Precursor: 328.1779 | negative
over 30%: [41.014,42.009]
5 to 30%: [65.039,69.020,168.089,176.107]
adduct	[M-H]-
candidate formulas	C17H23N5O2 (0.0 ppm), C17H31NOS2 (+1.4 ppm), C14H27ClF3N3 (+1.9 ppm), C12H24ClN9 (+2.6 ppm), C14H29F2NO3S (+4.7 ppm); 13 CHNOPSFCl formulas within 5 ppm
formula	C17H23N5O2
precursor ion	C17H22N5O2-
smiles	CCC(CC(=O)N1CCC(O)(c2nn[nH]n2)CC1)c1ccccc1
instrument	Orbitrap ID-X
collision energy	NCE 45%
